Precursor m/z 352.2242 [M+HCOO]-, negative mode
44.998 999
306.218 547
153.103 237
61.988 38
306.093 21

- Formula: C17H29N3O2
- Molecular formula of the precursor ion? C18H30N3O4-
- Major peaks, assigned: 306.218 C17H28N3O2-, 153.103 C8H13N2O-
- Best-matching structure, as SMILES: CC(NC(=O)N1CCCC1C(=O)NC1CC1)C1CCCCC1
- Instrument: Orbitrap ID-X
- Collision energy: 15% (normalized)
